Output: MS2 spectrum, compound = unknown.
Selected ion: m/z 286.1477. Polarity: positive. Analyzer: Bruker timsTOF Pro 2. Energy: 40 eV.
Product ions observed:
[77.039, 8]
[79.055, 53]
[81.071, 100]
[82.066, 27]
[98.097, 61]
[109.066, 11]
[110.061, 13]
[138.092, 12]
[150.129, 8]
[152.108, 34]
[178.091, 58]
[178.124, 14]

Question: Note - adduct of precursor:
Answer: [M+H]+
Question: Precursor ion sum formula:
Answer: C14H24NO3S+
Question: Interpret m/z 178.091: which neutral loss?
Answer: C7H8O
Question: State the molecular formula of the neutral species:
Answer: C14H23NO3S
Question: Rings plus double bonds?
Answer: 4
Question: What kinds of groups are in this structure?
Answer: amide, sulfone, piperidine
Question: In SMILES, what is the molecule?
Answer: C1C(C(=O)N2CCC(CS(C)(=O)=O)CC2)C1C1CC1
